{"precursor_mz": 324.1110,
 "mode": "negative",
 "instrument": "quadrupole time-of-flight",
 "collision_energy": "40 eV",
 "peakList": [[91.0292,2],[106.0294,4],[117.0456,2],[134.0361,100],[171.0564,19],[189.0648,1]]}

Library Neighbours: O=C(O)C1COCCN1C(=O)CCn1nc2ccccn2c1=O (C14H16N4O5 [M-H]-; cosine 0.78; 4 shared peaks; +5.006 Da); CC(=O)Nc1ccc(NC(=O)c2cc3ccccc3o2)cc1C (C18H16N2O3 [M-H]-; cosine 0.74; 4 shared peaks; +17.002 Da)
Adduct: [M-H]-
Neutral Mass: 325.1175
Candidate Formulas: C10H20ClF4N3O2 (+0.8 ppm), C16H15N5O3 (+2.4 ppm), C12H21ClFN3O4 (-6.7 ppm); 45 CHNOPSFCl formulas within 10 ppm
Formula: C16H15N5O3
Fragments: 171.0564 C10H7N2O-; 134.0361 C6H4N3O-
Smiles: c1ccc(NC(=O)CCn2nc3ccccn3c2=O)c(C(N)=O)c1
